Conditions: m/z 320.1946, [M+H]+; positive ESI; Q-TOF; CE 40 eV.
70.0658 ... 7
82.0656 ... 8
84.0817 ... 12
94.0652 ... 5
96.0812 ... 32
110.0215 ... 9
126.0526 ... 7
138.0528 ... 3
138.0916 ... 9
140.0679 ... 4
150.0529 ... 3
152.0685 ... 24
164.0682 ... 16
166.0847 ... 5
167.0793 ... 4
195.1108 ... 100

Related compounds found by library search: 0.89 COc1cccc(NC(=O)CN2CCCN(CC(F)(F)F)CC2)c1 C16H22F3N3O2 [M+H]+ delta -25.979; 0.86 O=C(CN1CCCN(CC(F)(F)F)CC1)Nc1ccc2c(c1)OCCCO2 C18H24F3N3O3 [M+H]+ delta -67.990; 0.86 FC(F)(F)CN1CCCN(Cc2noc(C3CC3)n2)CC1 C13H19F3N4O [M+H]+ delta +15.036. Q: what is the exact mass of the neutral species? 319.1871. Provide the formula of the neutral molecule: C15H24F3N3O. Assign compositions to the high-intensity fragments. 195.1108 C8H14F3N2+, 152.0685 C6H9F3N+, 96.0812 C6H10N+. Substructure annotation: tertiary amine; trifluoromethyl. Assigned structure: CC(C)(C)c1cnc(CN2CCCN(CC(F)(F)F)CC2)o1.
